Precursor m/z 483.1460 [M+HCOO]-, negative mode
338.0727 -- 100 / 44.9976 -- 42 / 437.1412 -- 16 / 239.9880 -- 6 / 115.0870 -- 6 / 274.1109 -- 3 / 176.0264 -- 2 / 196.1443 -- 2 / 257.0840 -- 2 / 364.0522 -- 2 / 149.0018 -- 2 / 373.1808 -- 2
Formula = C20H27ClN4O3S
Fragments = 437.1412 C20H26ClN4O3S-; 338.0727 C15H17ClN3O2S-; 274.1109 C15H17ClN3-; 115.0870 C5H11N2O-
Neutral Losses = CH2O2 (formic acid from the adduct) to 437.1412
Smiles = CC1=C(c2ccc(Cl)cc2)S(=O)(=O)N=C1N1CCC(NC(=O)NC(C)(C)C)CC1
Name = 1-{1-[5-(4-CHLOROPHENYL)-4-METHYL-1,1-DIOXIDO-3-ISOTHIAZOLYL]-4-PIPERIDINYL}-3-(2-METHYL-2-PROPANYL)UREA
Instrument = Orbitrap ID-X
Collision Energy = NCE 30%
